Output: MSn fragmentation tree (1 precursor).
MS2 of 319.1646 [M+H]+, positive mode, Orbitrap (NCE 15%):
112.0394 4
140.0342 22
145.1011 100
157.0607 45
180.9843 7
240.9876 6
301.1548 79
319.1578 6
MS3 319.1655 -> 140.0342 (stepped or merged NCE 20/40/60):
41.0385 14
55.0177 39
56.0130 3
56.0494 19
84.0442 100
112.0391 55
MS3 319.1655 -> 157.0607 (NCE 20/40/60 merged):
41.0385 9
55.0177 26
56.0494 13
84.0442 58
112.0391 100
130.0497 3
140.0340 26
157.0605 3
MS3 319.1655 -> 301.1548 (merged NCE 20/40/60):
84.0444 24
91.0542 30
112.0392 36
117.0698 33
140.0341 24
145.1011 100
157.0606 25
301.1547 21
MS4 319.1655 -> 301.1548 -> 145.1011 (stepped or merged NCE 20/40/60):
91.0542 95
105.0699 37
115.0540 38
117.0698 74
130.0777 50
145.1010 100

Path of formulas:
C17H23N2O4+ -(C11H17NO)-> C6H6NO3+
C17H23N2O4+ -(C11H14O)-> C6H9N2O3+
C17H23N2O4+ -(H2O)-> C17H21N2O3+ -(C6H8N2O3)-> C11H13+
Based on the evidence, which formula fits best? C17H22N2O4. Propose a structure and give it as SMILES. CC(O)(CCc1ccccc1)CNC(=O)CN1C(=O)CCC1=O.
